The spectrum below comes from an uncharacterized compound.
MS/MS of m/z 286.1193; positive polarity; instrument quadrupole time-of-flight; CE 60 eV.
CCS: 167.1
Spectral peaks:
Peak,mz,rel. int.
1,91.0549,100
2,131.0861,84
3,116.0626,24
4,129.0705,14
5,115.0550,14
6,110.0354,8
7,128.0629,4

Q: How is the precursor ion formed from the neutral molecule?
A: [M+H]+
Q: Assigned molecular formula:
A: C15H15N3O3
Q: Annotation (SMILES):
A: CC1(C(=O)Nc2cc(C(=O)O)[nH]n2)CCc2ccccc21
